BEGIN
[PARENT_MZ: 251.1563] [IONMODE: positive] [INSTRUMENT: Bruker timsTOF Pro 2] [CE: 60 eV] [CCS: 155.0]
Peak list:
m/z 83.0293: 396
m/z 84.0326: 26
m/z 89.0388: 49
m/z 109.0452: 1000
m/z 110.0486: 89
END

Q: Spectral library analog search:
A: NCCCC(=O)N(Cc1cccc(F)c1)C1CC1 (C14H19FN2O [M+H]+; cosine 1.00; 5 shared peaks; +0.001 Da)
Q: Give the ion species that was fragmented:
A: [M+H]+
Q: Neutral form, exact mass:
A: 250.1481
Q: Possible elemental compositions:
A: C12H24FO2P (-3.1 ppm), C14H19FN2O (+3.5 ppm), C17H18N2 (+8.1 ppm), C11H23FN2OS (-10.0 ppm); 9 CHNOPSFCl formulas within 10 ppm
Q: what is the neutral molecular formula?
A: C14H19FN2O
Q: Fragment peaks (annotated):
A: 109.0452 C7H6F+; 89.0388 C7H5+
Q: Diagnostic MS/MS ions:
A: 109.0452 = fluorobenzyl
Q: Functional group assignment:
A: amide, secondary amine, benzene ring, aryl fluoride
Q: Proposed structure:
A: C1CCCC(NCc2ccccc2F)C1C(N)=O
